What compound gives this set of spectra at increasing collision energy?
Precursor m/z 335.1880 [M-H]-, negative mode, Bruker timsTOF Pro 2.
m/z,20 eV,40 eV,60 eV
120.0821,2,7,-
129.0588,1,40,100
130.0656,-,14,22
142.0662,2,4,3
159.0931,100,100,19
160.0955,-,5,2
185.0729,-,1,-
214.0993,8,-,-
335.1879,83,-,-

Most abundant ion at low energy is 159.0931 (C10H11N2-); at high energy it is 129.0588 (C9H7N-).
{"formula": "C20H24N4O", "smiles": "CC(C)(CNC(=O)NCCc1cccc2[nH]ccc12)c1ccncc1"}
